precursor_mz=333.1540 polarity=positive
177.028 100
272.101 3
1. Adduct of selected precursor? [M+H]+
2. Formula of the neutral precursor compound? C14H19F3N4O2
3. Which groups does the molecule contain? amide, pyrazole, trifluoromethyl
4. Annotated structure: Cn1nc(C(=O)N2CCCC(CC(N)=O)CC2)cc1C(F)(F)F
5. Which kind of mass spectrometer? Bruker timsTOF Pro 2
6. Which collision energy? 40 eV
7. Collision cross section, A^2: 170.8
